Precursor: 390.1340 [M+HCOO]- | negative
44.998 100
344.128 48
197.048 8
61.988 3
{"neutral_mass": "345.1356", "candidate_formulas": "C17H20ClN5O (+0.5 ppm), C13H29FNO2PS2 (-1.0 ppm), C12H25FNO7P (+1.5 ppm), C11H21F2N3O7 (+3.0 ppm), C15H24NO6P (+4.8 ppm); 33 CHNOPSFCl formulas within 5 ppm", "formula": "C17H20ClN5O", "precursor_ion": "C18H21ClN5O3-", "fragments": "344.128 C17H19ClN5O-; 197.048 C9H10ClN2O-", "groups": "urea, benzene ring, aryl chloride", "smiles": "c1cc(CNC(=O)N(C)C2CN(c3ccc(C)nn3)C2)ccc1Cl", "instrument": "Orbitrap ID-X", "collision_energy": "NCE 15"}
